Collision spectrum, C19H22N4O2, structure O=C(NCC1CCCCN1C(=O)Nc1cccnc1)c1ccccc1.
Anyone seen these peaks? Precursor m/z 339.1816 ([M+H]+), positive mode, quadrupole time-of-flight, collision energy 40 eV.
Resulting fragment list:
abundant, above 30% of base peak: 98.0971 [C6H12N+] / 105.0341 [C7H5O+] / 121.0401 [C6H5N2O+] / 202.1232 [C13H16NO+]
less abundant, 5-30%: 77.0393 [C6H5+] / 81.0706 [C6H9+] / 218.1294 [C12H16N3O+] / 219.1482 [C13H19N2O+]
low abundance, below 5%: 79.0551 [C6H7+] / 95.0609 [C5H7N2+]
